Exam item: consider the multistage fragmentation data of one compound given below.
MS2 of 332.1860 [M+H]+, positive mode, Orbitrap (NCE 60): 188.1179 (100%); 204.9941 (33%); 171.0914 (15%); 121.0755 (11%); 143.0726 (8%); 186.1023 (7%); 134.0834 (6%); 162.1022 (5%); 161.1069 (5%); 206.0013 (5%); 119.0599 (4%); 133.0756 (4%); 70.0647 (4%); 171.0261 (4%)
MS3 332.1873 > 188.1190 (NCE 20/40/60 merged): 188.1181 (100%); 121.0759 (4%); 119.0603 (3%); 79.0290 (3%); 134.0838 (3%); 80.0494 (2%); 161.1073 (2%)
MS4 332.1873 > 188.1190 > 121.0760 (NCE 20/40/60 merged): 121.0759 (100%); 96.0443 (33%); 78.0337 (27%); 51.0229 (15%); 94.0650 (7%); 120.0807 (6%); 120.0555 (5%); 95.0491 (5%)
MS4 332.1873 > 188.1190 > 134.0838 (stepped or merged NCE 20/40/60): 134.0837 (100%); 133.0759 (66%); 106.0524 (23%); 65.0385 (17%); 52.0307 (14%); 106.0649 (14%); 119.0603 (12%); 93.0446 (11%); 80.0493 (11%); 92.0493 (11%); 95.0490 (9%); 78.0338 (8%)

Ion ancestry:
C20H22N5+ -(C9H8N2)-> C11H14N3+ -(C4H5N)-> C7H9N2+
C20H22N5+ -(C9H8N2)-> C11H14N3+ -(C3H4N)-> C8H10N2+
Question: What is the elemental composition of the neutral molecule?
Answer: C20H21N5
Question: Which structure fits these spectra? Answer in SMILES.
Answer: c1ccc2c(N3CCN(c4ccc(C5CC5)nn4)CC3)ccnc2c1
